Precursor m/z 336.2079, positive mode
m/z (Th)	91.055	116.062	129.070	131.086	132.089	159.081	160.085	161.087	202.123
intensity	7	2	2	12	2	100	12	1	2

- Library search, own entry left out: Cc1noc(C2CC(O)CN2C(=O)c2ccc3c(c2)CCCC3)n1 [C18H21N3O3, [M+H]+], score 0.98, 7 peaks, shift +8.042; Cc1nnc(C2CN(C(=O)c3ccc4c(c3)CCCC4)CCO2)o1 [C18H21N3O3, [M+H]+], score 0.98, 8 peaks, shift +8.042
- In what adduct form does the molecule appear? [M+H]+
- Which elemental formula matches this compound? C21H25N3O
- Interpreted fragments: 159.081 C11H11O+, 131.086 C10H11+, 91.055 C7H7+
- Notes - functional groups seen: amide, tertiary amine, benzene ring, pyridine, piperazine
- Predicted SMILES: O=C(c1ccc2c(c1)CCCC2)N1CCN(Cc2ccccn2)CC1
- Title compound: 1-[(pyridin-2-yl)methyl]-4-(5,6,7,8-tetrahydronaphthalene-2-carbonyl)piperazine
- Instrument: Bruker timsTOF Pro 2
- Energy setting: 40 eV
- CCS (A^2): 190.3
